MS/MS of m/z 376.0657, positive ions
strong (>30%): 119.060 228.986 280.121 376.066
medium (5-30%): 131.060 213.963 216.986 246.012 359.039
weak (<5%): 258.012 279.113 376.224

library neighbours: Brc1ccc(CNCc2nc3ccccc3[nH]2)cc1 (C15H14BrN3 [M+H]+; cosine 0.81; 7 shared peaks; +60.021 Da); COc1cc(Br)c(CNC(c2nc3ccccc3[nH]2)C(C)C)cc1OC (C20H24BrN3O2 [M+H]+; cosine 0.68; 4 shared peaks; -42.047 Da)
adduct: [M+H]+
formula: C17H18BrN3O2
precursor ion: C17H19BrN3O2+
rdbe: 10
smiles: COc1cc(Br)cc(CNCc2nc3ccccc3[nH]2)c1OC
instrument: Orbitrap ID-X
collision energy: NCE 20%
